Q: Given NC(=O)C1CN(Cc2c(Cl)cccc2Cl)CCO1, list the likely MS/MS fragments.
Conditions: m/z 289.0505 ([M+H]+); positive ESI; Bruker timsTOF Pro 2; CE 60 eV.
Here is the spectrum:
strong (>30%): 89.039 [C7H5+] 123.000 [C7H4Cl+] 158.977 [C7H5Cl2+]
medium (5-30%): 99.000 124.007 [C7H5Cl+] 132.961
CCS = 158.7
